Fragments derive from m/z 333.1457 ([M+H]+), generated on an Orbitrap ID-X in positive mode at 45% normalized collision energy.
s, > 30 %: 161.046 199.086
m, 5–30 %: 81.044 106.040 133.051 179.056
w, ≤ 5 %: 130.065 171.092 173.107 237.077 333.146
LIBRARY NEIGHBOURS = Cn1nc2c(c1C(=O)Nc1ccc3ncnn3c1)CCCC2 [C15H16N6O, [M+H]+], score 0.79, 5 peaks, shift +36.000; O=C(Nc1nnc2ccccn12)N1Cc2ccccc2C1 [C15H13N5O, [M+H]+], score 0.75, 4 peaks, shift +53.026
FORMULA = C18H16N6O
SMILES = Cc1cc(C)n(-c2ccc(C(=O)Nc3cn4cccnc4n3)cc2)n1
NAME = 4-(3,5-dimethyl-1H-pyrazol-1-yl)-N-{imidazo[1,2-a]pyrimidin-2-yl}benzamide
